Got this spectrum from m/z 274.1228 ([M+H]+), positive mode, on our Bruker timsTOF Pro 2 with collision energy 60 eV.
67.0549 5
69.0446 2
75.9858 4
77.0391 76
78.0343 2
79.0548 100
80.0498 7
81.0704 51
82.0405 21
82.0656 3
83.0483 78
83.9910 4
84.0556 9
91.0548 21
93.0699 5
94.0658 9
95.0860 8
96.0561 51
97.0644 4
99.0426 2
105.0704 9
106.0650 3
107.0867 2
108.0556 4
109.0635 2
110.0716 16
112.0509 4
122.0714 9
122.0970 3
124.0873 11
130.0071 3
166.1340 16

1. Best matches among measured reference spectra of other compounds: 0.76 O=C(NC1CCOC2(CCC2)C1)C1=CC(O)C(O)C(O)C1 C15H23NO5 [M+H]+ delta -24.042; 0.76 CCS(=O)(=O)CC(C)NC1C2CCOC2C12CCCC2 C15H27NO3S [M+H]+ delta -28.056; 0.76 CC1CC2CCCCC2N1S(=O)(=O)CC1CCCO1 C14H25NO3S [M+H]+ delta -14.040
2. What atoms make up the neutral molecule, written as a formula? C11H19N3O3S
3. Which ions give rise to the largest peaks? 166.1340 C9H16N3+; 124.0873 C6H10N3+; 122.0714 C6H8N3+; 110.0716 C5H8N3+; 96.0561 C4H6N3+; 84.0556 C3H6N3+; 82.0405 C3H4N3+; 81.0704 C6H9+
4. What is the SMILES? O=S(=O)(CCO)c1nc(CCC2CCCC2)n[nH]1
